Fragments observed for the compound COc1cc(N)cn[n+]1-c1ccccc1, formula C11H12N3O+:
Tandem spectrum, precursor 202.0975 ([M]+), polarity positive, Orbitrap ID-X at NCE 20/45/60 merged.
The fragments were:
202.097 | 999 / 186.066 | 136 / 170.071 | 66 / 106.065 | 84 / 105.045 | 39 / 104.049 | 59 / 95.049 | 213 / 95.024 | 42 / 93.057 | 84 / 91.054 | 70 / 77.039 | 45 / 54.034 | 72
